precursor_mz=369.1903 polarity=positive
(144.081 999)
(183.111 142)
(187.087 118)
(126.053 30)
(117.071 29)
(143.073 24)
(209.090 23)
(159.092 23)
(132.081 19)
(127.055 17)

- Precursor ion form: [M+H]+
- Neutral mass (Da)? 368.1824
- Candidate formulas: C10H25ClF4N8 (+0.9 ppm), C18H23F3N4O (+1.7 ppm), C12H28N6O5S (-3.2 ppm), C15H30ClFN4OS (+4.7 ppm), C12H26ClFN8O2 (-5.7 ppm); 61 CHNOPSFCl formulas within 10 ppm
- Chemical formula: C18H23F3N4O
- Formula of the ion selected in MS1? C18H24F3N4O+
- Deduced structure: C(Cc1cc2ccccc2[nH]1)NC(=O)N1CCN(CC(F)(F)F)C(C)C1
- MS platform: Bruker timsTOF Pro 2
- Energy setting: 40 eV
- CCS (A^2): 188.1
